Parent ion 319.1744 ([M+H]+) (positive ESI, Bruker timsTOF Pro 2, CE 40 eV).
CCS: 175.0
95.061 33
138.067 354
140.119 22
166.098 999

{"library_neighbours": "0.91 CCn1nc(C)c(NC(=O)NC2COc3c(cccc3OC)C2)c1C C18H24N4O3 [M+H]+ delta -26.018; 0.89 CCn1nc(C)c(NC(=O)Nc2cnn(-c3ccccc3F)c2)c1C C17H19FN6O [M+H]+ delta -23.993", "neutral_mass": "318.1667", "formula": "C14H21F3N4O", "fragments": "166.098 C8H12N3O+, 138.067 C6H8N3O+", "rdbe": "5", "smiles": "N(C(=O)Nc1c(C)nn(CC)c1C)C(C)(C1CC1)C(F)(F)F"}
